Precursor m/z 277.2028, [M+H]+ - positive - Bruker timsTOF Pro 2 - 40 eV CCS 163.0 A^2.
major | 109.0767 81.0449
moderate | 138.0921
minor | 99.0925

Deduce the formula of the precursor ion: C15H25N4O+
Annotate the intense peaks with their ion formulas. 138.0921 C8H12NO+; 109.0767 C6H9N2+; 81.0449 C4H5N2+
Predicted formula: C15H24N4O
Which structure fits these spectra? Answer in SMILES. CCn1nccc1CN1CCCN(C(=O)C2CC2)CC1
